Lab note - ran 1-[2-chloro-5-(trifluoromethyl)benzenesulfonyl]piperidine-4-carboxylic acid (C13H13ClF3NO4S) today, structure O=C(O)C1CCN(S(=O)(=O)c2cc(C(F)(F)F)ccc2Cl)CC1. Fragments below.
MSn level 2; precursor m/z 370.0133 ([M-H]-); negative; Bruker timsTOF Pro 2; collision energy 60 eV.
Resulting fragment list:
+++ [above 30% of base peak]:
193.9978, 145.0280 [C7H4F3-], 132.0199, 77.9655 [NO2S-]
++ [5-30%]:
221.9816, 208.9932, 178.9890 [C7H3ClF3-], 176.0157, 176.0079, 158.0225, 138.0140, 77.9681, 63.9626 [O2S-]
+ [below 5%]:
257.9670, 257.9607 [C7H4ClF3NO2S-], 221.9874, 221.9845 [C7H3F3NO2S-], 160.0120
